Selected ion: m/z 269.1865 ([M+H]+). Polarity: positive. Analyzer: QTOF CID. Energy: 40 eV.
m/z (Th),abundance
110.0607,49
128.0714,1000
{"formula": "C14H24N2O3", "smiles": "OC(=O)C1CCN(CC(=O)N(C)C2CCCCC2)C1"}
